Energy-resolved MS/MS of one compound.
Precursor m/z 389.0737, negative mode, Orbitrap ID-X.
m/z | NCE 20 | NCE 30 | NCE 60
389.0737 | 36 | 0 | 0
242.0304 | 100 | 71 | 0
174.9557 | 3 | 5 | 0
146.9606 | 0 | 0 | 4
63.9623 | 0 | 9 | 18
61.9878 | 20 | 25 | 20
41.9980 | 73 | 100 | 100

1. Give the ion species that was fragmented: [M-H]-
2. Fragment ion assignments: 242.0304 C10H12NO2S2-, 63.9623 O2S-
3. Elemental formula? C17H18N4O3S2
4. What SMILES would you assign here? c1(C2(NS(=O)(=O)c3cccs3)CCCCC2)nc(-c2cccnc2)no1
